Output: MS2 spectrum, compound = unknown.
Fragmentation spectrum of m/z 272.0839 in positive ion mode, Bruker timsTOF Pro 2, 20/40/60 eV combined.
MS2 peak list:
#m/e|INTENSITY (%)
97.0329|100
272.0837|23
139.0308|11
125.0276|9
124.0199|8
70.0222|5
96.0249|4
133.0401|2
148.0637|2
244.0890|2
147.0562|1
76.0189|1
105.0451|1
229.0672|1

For [M+H]+ the neutral molecule weighs 272.0839 - 1.0073 = 271.0766.
26 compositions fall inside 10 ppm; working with C14H10FN3O2 (+3.4 ppm; RDBE 11).
Subformula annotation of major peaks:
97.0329 C5H4FN+, loss of C9H7N2O2
96.0249 C5H3FN+, loss of C9H8N2O2
Record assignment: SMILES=COc1ccc(-c2noc(-c3ccncc3F)n2)cc1; formula=C14H10FN3O2
